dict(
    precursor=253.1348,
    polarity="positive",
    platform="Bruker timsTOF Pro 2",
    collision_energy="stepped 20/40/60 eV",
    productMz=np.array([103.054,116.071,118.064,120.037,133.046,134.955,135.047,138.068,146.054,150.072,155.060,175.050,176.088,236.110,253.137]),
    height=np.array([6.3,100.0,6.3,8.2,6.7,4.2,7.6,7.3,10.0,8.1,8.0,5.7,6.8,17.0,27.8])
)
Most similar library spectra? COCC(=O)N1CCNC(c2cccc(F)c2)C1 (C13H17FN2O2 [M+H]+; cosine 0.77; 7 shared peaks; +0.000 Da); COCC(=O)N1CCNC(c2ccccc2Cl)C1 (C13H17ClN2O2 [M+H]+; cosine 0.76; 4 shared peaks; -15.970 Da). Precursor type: [M+H]+. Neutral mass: 252.1274. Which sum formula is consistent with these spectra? C13H17FN2O2. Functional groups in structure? amide; methoxy; secondary amine; benzene ring; piperazine; aryl fluoride. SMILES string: COCC(=O)N1CCNCC1c1cccc(F)c1.
